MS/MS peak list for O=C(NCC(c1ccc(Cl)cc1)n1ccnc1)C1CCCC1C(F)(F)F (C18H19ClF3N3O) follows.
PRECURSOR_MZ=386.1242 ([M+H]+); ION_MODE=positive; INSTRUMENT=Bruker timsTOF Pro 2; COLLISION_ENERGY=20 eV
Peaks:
# +++ (over 30%)
318.0873 [C15H16ClF3NO+]
# ++ (5 to 30%)
69.0452 [C3H5N2+],154.0428,165.0531 [C7H8F3O+],386.1253 [C18H20ClF3N3O+]
CCS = 187.7
